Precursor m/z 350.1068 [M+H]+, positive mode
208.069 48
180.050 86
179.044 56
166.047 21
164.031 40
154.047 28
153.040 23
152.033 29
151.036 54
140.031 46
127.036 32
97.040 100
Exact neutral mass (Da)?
349.0986
Which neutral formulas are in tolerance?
C10H16F5N5OS (-0.1 ppm), C15H13F2N5O3 (+2.5 ppm), C12H19F4NO4S (+7.0 ppm), C13H13ClFN9 (+8.2 ppm), C12H15ClF3N7 (-9.8 ppm); 81 CHNOPSFCl formulas within 10 ppm
Candidate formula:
C15H13F2N5O3
Give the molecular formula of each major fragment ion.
208.069 C10H8F2N3+; 164.031 C9H4F2N+
Candidate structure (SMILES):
Cc1noc(COCC(=O)Nc2cc(-c3cccc(F)c3F)n[nH]2)n1
Structure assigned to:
N-[3-(2,3-difluorophenyl)-1H-pyrazol-5-yl]-2-[(3-methyl-1,2,4-oxadiazol-5-yl)methoxy]acetamide
Instrument:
Bruker timsTOF Pro 2
CE:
60 eV
CCS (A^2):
178.6
